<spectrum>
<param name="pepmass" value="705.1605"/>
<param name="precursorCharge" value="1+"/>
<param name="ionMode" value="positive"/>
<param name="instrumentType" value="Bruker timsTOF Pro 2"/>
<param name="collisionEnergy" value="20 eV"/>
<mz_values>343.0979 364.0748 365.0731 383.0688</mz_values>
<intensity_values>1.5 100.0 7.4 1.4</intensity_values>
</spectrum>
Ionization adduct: [2M+Na]+
What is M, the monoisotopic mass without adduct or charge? 341.0846
Anyone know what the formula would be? C14H16FN3O4S
rdbe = 8
